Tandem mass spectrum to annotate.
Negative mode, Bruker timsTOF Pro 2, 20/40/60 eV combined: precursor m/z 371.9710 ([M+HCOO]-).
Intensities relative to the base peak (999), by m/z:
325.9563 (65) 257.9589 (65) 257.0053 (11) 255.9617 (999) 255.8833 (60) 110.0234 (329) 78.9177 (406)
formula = C10H9BrF3NO3
smiles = c1(Br)ccc(C(=O)N2CCC(O)(C(F)(F)F)C2)o1
name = 1-(5-bromofuran-2-carbonyl)-3-(trifluoromethyl)pyrrolidin-3-ol
